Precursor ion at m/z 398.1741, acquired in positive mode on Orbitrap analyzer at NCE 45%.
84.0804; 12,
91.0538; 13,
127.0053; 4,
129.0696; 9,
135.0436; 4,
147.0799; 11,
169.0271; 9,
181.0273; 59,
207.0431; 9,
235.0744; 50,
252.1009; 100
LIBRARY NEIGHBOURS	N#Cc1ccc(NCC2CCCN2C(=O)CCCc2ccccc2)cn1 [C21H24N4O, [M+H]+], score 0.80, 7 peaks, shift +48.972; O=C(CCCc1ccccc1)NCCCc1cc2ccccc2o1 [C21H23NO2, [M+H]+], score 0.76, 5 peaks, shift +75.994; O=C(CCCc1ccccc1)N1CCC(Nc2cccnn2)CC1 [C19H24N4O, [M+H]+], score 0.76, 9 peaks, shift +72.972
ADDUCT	[M+H]+
NEUTRAL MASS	397.1669
FORMULA	C21H24ClN5O
FRAGMENTS	252.1009 C11H15ClN5+; 235.0744 C11H12ClN4+; 181.0273 C7H6ClN4+; 91.0538 C7H7+; 84.0804 C5H10N+
DIAGNOSTIC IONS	91.0538 = benzyl/tropylium, 84.0804 = tetrahydropyridinium (piperidine type)
RDBE	12
SMILES	c1cc2nnc(N3CCC(NC(=O)CCCc4ccccc4)CC3)n2cc1Cl
NAME	N-(1-{6-CHLORO-[1,2,4]TRIAZOLO[4,3-A]PYRIDIN-3-YL}PIPERIDIN-4-YL)-4-PHENYLBUTANAMIDE
